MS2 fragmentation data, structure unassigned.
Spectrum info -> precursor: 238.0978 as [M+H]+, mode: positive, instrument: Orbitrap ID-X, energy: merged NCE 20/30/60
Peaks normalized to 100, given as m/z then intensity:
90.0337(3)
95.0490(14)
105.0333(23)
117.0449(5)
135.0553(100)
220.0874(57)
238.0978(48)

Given [M+H]+, one obtains M = 238.0978 - 1.0073 = 237.0905 Da.
5 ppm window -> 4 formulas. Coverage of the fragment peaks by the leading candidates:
C14H11N3O +1.3 ppm, 100%
C11H12FN3O2 -3.5 ppm, 72%
C6H15N5O3S +4.1 ppm, 7%
Scoring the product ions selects C14H11N3O (mass error +1.3 ppm, RDBE 11).
Sub-formulas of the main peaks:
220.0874 C14H10N3+, loss of water (H2O)
117.0449 C7H5N2+, loss of C7H7NO
105.0333 C7H5O+, loss of C7H7N3; benzoyl
90.0337 C6H4N+, loss of C8H8N2O
Answer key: OAC1 (C14H11N3O); SMILES O=C(Nc1cc2cc[nH]c2cn1)c1ccccc1
